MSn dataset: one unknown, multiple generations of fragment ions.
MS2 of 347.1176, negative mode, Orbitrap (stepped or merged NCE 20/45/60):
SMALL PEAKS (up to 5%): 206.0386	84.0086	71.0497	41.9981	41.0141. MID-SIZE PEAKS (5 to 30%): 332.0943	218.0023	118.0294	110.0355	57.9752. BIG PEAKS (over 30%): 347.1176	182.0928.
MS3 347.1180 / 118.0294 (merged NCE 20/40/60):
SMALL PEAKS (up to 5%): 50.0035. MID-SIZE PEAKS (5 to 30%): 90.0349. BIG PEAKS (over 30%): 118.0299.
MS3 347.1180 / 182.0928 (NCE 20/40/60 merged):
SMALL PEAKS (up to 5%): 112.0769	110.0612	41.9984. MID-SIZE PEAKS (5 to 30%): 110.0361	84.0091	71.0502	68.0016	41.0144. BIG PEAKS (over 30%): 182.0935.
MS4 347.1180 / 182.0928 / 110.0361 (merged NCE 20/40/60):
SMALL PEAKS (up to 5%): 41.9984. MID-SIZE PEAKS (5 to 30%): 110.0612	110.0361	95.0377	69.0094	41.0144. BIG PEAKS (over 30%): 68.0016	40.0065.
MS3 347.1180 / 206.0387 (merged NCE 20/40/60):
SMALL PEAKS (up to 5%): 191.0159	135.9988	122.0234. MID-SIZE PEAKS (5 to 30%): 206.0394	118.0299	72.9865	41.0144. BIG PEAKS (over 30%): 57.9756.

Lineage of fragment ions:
C16H19N4O3S-, minus C7H11NO2 gives C9H8N3OS-
1. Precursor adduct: [M-H]-
2. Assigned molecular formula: C16H20N4O3S
3. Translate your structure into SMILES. COc1ccc(-c2nnc(NC(=O)N3CC(O)C(C)(C)C3)s2)cc1
4. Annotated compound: 4-hydroxy-N-[5-(4-methoxyphenyl)-1,3,4-thiadiazol-2-yl]-3,3-dimethylpyrrolidine-1-carboxamide
